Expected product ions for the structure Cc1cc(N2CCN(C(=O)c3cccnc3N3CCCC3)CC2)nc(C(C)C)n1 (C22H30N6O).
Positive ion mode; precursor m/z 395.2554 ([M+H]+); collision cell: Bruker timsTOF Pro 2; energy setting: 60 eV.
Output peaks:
abundant (> 30 %)	156.069 [C10H8N2+],157.076 [C10H9N2+],175.087 [C10H11N2O+]
less abundant (5–30 %)	128.050 [C9H6N+],130.066 [C9H8N+],131.063,132.068 [C8H8N2+],147.055 [C8H7N2O+],147.093 [C9H11N2+]
low abundance (≤ 5 %)	133.040 [C7H5N2O+],155.060 [C10H7N2+],159.091 [C10H11N2+]
Collision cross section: 205.6
